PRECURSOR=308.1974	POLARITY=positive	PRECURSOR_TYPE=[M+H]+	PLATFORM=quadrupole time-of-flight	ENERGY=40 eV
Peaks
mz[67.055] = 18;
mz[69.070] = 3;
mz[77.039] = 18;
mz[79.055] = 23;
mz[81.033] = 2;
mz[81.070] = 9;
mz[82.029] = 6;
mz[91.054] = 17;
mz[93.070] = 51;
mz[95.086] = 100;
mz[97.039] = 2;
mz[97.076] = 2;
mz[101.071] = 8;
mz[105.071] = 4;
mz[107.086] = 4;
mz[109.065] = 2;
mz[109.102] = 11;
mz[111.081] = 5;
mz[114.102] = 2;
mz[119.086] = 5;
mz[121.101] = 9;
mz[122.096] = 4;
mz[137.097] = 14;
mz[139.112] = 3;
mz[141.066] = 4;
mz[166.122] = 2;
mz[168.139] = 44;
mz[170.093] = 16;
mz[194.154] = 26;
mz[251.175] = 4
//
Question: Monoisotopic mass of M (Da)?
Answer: 307.1896
Question: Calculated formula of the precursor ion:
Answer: C16H26N3O3+
Question: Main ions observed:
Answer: 194.154 C12H20NO+; 168.139 C10H18NO+; 95.086 C7H11+; 93.070 C7H9+; 79.055 C6H7+
Question: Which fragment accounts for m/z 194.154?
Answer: C12H20NO+
Question: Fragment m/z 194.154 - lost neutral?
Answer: C4H6N2O2
Question: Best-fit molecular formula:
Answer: C16H25N3O3
Question: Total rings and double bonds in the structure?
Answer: 6
Question: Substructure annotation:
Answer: tertiary amine
Question: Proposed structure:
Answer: Cc1noc(COC2CN(C3CCCC34CCOCC4)C2)n1
